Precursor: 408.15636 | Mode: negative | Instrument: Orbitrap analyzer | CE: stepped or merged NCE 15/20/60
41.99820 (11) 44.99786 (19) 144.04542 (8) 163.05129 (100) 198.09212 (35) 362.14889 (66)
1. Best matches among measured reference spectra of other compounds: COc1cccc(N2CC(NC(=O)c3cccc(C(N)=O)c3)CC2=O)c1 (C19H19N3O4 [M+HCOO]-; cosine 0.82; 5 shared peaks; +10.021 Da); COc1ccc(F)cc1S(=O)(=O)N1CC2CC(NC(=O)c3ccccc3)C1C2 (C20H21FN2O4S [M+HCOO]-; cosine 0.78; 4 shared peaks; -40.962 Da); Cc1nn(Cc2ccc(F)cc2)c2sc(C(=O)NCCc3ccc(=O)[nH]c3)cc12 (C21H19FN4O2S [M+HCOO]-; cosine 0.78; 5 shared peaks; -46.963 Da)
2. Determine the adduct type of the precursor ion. [M+HCOO]-
3. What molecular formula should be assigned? C21H21N3O3
4. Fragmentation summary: 198.09212 C13H12NO-; 163.05129 C8H7N2O2-; 41.99820 CNO-
5. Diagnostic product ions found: 41.99820 = cyanate
6. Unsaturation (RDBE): 13
7. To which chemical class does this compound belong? Organoheterocyclic compounds > Piperazinoazepines
8. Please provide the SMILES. CC1(C)C=CN2C(=O)C3=CCCN3C(=O)C2CC12Nc1ccccc1C2=O
9. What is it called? Austamide
